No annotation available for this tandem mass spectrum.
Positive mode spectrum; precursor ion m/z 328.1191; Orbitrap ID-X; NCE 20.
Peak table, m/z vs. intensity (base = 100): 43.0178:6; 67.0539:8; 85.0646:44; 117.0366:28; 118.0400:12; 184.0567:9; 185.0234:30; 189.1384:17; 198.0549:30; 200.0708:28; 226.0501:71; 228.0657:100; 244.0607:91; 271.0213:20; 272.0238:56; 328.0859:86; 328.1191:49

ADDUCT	[M+H-H2O]+
NEUTRAL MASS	345.1212
PRECURSOR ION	C18H18NO5+
FRAGMENTS	244.0607 C13H10NO4+; 228.0657 C13H10NO3+; 226.0501 C13H8NO3+
FORMULA	C18H19NO6
RDBE	10
GROUPS	ester; ketone; alcohol; benzene ring
SMILES	CC1=C(C(=O)OCC2CCCO2)C2(O)C(=O)c3ccccc3C2(O)N1
